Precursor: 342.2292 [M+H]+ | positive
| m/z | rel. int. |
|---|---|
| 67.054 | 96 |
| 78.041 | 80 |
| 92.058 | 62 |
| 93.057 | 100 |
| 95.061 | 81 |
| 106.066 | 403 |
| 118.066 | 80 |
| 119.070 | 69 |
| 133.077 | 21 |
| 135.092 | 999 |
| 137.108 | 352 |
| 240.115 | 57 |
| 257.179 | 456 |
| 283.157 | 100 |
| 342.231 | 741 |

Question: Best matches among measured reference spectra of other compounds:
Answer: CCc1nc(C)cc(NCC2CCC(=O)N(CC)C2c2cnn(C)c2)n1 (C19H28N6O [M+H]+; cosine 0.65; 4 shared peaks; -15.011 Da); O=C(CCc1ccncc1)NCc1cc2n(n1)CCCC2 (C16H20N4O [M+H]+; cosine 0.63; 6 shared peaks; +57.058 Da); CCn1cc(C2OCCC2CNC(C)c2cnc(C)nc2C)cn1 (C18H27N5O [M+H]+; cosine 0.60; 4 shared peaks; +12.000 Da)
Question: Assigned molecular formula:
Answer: C19H27N5O
Question: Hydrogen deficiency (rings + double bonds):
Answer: 9
Question: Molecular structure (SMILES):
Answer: C1(NCc2ccc(NC(=O)NC(C)C)cc2)CCCc2c1cnn2C
Question: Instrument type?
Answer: Bruker timsTOF Pro 2
Question: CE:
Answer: stepped 20/40/60 eV
Question: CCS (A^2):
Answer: 179.5
